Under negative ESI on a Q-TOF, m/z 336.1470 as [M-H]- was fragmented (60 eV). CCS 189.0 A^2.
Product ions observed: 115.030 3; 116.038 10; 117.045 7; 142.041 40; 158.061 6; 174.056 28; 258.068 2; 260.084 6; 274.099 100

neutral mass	337.1539
precursor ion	C18H18N5O2-
formula	C18H19N5O2
rdbe	12
smiles	CC(C)(C)c1ccc(O)c(NC(=O)c2cccc(-n3cnnn3)c2)c1
